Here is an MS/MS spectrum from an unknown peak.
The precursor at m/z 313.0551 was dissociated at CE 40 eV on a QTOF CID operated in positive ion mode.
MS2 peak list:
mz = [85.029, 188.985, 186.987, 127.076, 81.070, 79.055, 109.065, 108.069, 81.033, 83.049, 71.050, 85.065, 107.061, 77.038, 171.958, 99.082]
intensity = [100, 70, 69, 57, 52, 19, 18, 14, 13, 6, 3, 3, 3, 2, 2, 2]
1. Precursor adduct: [M+H]+
2. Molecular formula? C13H17BrN2O2
3. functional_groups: amide; pyridine; aryl bromide
4. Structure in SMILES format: Cc1cnc(NC(=O)CCC2CCCO2)c(Br)c1
